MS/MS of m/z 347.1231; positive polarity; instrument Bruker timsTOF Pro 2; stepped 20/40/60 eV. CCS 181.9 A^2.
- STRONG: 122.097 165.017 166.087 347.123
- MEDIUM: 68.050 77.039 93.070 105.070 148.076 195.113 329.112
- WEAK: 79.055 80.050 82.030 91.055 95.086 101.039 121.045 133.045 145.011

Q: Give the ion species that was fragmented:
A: [M+H]+
Q: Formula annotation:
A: C18H19FN2O2S
Q: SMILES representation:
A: O=C(NCc1cc2cc(F)ccc2s1)N1CC2CC3CC2C1C3O
